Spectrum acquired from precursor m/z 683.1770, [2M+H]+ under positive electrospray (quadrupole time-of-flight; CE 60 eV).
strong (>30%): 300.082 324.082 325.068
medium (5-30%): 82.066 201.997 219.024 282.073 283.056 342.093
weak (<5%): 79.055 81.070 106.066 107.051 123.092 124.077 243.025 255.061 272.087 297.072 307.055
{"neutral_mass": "341.0846", "formula": "C14H16FN3O4S", "smiles": "c1cc(C(=O)N2C3CCC2CC(=O)NC3)cc(F)c1S(N)(=O)=O"}
